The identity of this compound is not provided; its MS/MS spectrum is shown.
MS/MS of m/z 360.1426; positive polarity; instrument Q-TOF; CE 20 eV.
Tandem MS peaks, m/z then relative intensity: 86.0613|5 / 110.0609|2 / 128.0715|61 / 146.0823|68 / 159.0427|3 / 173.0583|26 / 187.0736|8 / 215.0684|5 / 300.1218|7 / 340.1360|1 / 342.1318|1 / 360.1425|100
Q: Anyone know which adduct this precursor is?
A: [M+H]+
Q: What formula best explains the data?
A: C17H20F3NO4
Q: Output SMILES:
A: c1cc(C(C)CC(=O)N2CCOC(CC(=O)O)C2)ccc1C(F)(F)F
